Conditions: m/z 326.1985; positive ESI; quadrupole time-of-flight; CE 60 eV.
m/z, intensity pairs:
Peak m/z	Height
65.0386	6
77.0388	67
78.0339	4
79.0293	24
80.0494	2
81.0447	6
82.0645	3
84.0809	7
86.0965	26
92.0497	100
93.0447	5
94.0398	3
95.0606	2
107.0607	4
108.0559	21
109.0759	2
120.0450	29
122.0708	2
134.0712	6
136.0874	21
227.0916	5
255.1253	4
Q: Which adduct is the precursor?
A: [M+H]+
Q: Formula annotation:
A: C18H23N5O
Q: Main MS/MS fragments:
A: 120.0450 C7H6NO+; 92.0497 C6H6N+; 86.0965 C5H12N+; 79.0293 C4H3N2+; 77.0388 C6H5+
Q: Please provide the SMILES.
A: CCN1CCCN(c2ccc(C(=O)Nc3ccccc3)nn2)CC1
